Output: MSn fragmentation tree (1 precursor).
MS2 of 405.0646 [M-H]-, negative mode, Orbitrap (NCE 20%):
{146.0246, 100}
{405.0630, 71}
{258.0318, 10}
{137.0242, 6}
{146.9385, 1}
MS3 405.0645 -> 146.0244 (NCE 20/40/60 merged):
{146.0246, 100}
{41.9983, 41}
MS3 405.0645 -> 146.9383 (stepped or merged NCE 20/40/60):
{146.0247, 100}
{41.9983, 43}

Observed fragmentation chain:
C22H14ClN2O4- -(C14H10ClNO2)-> C8H4NO2-
Based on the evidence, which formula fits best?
C22H15ClN2O4
Name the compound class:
Anilides
Putative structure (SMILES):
O=C(Nc1ccc(Cl)cc1CN1C(=O)c2ccccc2C1=O)c1ccccc1O
Known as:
CPPHA
